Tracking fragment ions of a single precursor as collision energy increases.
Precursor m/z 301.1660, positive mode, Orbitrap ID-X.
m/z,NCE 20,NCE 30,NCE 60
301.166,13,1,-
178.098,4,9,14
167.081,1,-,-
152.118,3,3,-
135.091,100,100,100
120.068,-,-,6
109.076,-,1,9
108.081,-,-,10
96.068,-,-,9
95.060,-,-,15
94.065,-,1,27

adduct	[M+H]+
fragments	178.098 C9H12N3O+; 135.091 C8H11N2+; 95.060 C5H7N2+; 94.065 C6H8N+
formula	C16H20N4O2
smiles	COc1cccc(NC(=O)NC2CCCc3nn(C)cc32)c1
